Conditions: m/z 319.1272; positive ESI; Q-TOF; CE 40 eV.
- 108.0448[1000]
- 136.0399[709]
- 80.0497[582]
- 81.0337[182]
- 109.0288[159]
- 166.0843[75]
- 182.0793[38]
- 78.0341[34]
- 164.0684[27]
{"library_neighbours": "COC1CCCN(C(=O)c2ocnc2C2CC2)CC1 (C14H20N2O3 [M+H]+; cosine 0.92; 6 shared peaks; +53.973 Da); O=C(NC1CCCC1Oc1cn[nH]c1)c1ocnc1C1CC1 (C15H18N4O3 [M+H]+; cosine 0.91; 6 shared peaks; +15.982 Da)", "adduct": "[M+H]+", "formula": "C14H17F3N2O3", "precursor_ion": "C14H18F3N2O3+", "groups": "amide; alcohol; piperidine; trifluoromethyl", "smiles": "O=C(c1ocnc1C1CC1)N1CCC(C(F)(F)F)C(CO)C1"}
